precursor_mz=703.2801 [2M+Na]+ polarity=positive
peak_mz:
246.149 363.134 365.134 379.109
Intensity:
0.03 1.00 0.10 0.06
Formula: C16H24N2O4S
Fragments: 246.149 C15H20NO2+
Groups: amide; methoxy; sulfonamide; benzene ring; piperidine
Smiles: COc1ccccc1CC(=O)N1CCCCC1CNS(C)(=O)=O
Instrument: Bruker timsTOF Pro 2
Collision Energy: stepped 20/40/60 eV
Ccs: 239.5
